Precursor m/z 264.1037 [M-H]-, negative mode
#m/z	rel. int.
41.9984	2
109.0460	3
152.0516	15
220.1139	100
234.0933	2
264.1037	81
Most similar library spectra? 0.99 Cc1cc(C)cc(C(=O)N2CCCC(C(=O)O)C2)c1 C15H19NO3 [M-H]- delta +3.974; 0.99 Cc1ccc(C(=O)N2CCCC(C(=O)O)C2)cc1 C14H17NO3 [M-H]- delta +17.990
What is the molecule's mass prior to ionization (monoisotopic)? 265.1114
Give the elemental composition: C14H16FNO3
What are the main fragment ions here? 220.1139 C13H15FNO-, 152.0516 C8H7FNO-, 109.0460 C7H6F-
From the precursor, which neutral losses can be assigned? CO2 (carbon dioxide) to 220.1139
Write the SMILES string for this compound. C1CN(C(=O)c2ccc(C)c(F)c2)CC1(C)C(=O)O
Exam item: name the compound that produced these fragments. 1-(3-fluoro-4-methylbenzoyl)-3-methylpyrrolidine-3-carboxylic acid
Instrument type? Orbitrap ID-X
CE: 20% (normalized)
